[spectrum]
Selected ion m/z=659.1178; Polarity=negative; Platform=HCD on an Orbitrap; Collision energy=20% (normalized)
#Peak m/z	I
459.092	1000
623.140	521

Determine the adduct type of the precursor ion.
[M+Cl]-
State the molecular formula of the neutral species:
C31H28O14
What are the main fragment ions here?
623.140 C31H27O14-
Which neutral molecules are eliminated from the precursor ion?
ClH (hydrogen chloride) to 623.140
Substructures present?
ester, phenol, alcohol, glycoside, benzene ring
Give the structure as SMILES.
c1cc(C=CC(=O)OC2C(OC(=O)c3cc(O)c(O)c(O)c3)OC(COC(=O)C=Cc3ccc(O)cc3)C(O)C2O)ccc1O
